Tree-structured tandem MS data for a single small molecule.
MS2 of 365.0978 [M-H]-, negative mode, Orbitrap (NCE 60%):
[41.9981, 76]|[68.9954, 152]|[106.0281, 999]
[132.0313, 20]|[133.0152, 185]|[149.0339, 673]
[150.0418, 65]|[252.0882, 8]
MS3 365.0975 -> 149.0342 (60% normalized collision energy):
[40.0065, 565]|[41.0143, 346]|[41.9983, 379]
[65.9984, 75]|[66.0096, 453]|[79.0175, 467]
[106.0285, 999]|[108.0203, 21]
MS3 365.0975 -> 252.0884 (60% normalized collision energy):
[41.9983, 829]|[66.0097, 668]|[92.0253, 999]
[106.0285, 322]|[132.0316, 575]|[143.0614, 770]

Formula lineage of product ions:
C15H12F3N6O2- -(C10H9F3NO)-> C5H3N5O-
C15H12F3N6O2- -(C2H2F3NO)-> C13H10N5O-
FORMULA	C15H13F3N6O2
SMILES	Nc1nc(OCc2ccc(CNC(=O)C(F)(F)F)cc2)c2[nH]cnc2n1
